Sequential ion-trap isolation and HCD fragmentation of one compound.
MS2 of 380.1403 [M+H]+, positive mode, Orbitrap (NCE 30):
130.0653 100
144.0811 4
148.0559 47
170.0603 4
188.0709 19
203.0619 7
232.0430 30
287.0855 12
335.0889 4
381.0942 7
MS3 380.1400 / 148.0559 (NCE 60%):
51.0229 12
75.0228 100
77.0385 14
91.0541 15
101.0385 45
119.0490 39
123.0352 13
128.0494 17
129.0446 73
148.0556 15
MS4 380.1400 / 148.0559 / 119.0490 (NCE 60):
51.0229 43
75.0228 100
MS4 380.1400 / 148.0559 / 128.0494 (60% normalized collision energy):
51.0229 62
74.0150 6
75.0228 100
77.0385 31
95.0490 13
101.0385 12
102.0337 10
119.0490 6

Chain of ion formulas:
C21H19FN3O3+, minus C12H12N2O3 gives C9H7FN+, minus FH gives C9H6N+
Question: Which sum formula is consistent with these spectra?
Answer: C21H18FN3O3
Question: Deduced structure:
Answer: O=C(Cn1ccc2ccc(F)cc21)NC(Cc1c[nH]c2ccccc12)C(=O)O
